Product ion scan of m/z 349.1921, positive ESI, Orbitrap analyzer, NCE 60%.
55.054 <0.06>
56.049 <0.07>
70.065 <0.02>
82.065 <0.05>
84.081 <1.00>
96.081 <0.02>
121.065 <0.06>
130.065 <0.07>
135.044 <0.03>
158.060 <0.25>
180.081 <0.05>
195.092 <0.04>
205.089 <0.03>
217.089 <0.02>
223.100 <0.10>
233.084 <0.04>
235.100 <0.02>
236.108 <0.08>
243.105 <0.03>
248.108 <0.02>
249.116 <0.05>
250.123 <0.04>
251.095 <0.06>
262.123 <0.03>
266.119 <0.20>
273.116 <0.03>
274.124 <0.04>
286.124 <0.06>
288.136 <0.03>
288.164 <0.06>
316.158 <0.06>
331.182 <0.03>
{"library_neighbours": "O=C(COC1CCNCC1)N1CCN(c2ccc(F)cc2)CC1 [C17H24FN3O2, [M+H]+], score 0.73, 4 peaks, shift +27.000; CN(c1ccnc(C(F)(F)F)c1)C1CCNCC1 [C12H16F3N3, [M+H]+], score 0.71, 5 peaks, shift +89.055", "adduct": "[M+H]+", "neutral_mass": "348.1838", "candidate_formulas": "C16H30Cl2N4 (+0.2 ppm), C11H27ClF2N6O2 (-1.1 ppm), C16H29ClF4O (+1.5 ppm), C22H24N2O2 (+3.0 ppm), C12H22F2N8O2 (+4.2 ppm); 22 CHNOPSFCl formulas within 5 ppm", "formula": "C22H24N2O2", "groups": "alcohol, methoxy, secondary amine, benzene ring, pyridine, piperidine", "smiles": "COc1ccc(-c2cc(C(O)C3CCCCN3)c3ccccc3n2)cc1"}
